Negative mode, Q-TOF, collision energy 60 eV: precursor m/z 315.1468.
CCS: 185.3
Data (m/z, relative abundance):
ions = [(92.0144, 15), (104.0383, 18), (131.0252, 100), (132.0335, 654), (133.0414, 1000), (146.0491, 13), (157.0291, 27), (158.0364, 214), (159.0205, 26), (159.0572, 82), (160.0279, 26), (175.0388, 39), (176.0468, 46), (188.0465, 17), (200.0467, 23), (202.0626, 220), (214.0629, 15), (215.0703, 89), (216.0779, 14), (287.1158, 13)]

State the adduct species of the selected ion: [M-H]-
Chemical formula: C16H20N4O3
Substructure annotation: amide; lactam; benzene ring; imidazole
Tentative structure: CCOc1nc2cc(C(=O)NC3CCC(=O)NC3C)ccc2[nH]1
